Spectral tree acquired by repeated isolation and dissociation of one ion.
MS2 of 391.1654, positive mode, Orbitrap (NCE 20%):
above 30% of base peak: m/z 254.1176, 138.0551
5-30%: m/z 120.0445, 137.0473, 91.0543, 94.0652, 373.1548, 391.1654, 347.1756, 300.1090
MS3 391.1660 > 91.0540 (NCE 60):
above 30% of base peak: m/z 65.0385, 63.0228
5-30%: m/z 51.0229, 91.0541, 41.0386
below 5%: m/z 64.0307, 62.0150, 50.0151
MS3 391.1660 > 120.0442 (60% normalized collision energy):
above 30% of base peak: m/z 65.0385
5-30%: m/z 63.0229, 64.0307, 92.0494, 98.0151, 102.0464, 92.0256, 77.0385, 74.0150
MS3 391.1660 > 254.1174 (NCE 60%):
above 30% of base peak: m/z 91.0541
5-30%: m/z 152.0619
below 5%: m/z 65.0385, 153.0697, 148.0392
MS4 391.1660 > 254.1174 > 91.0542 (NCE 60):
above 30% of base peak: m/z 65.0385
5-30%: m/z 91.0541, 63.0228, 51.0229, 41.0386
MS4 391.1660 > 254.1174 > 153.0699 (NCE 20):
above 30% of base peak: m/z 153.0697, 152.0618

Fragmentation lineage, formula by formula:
C23H23N2O4+ -(C16H16N2O4)-> C7H7+
C23H23N2O4+ -(C16H17NO3)-> C7H6NO+
C23H23N2O4+ -(C7H7NO2)-> C16H16NO2+ -(C9H9NO2)-> C7H7+
C23H23N2O4+ -(C7H7NO2)-> C16H16NO2+ -(C4H7NO2)-> C12H9+
- Precursor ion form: [M+H]+
- Provide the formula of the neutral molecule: C23H22N2O4
- Annotated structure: CCOc1cc(C=NNc2ccccc2C(=O)O)ccc1OCc1ccccc1
